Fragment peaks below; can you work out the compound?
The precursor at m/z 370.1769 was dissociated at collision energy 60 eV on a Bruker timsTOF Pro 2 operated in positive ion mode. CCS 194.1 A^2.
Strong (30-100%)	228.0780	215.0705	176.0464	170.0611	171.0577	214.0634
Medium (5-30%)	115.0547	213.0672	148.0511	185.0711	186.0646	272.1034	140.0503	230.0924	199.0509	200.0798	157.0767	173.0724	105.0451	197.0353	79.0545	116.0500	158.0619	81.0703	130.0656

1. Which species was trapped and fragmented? [M+H]+
2. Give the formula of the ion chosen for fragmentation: C20H24N3O4+
3. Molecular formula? C20H23N3O4
4. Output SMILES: n1c(-c2cc(C)oc2C)cc(C(=O)NC2CCCCC2O)c2c(C)noc12
